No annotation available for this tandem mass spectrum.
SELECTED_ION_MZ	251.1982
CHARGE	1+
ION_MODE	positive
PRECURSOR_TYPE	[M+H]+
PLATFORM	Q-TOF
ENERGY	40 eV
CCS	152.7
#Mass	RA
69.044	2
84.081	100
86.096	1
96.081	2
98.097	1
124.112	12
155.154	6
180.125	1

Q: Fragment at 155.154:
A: C9H19N2+
Q: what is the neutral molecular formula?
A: C12H22N6
Q: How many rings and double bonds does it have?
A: 5
Q: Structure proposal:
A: Cn1nnc(CN2CCC(CN3CCCC3)C2)n1
